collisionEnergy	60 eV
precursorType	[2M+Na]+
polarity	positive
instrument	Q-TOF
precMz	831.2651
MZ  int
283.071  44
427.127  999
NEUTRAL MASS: 404.1372
FORMULA: C23H20N2O5
FRAGMENTS: 427.127 C23H20N2NaO5+
GROUPS: amide, benzene ring, furan
SMILES: CC(NC(=O)COc1cccc(NC(=O)c2ccco2)c1)c1cc2ccccc2o1
